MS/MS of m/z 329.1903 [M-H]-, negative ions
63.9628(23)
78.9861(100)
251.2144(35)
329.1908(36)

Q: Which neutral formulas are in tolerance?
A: C16H30N2O3S (-0.4 ppm), C17H31O4P (+4.8 ppm), C14H29F3N2OS (+7.0 ppm), C18H28F2O3 (-9.3 ppm); 24 CHNOPSFCl formulas within 10 ppm
Q: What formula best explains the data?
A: C16H30N2O3S
Q: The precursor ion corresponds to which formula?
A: C16H29N2O3S-
Q: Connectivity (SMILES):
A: CS(=O)(=O)N1CCCCC1C(=O)NCC1CCCCCCC1
Q: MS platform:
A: Bruker timsTOF Pro 2
Q: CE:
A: stepped 20/40/60 eV
Q: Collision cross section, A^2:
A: 184.0
